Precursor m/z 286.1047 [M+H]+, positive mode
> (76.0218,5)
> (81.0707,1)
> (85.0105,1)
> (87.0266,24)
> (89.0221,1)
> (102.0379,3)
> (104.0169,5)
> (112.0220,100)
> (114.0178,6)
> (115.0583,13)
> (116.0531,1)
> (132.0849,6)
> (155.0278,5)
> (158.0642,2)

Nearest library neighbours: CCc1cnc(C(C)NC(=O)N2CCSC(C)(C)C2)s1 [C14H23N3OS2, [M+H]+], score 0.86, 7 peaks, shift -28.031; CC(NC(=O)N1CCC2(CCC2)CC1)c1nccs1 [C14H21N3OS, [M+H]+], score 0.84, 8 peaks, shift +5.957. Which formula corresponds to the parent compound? C12H19N3OS2. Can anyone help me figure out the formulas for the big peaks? 155.0278 C6H7N2OS+, 132.0849 C6H14NS+, 115.0583 C6H11S+, 112.0220 C5H6NS+, 104.0169 C3H6NOS+, 87.0266 C4H7S+, 76.0218 C2H6NS+. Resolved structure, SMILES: CC(NC(=O)N1CCSC(C)C1C)c1nccs1. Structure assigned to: 2,3-dimethyl-N-[1-(1,3-thiazol-2-yl)ethyl]thiomorpholine-4-carboxamide. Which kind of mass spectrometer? Bruker timsTOF Pro 2. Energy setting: 40 eV. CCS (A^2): 165.7.
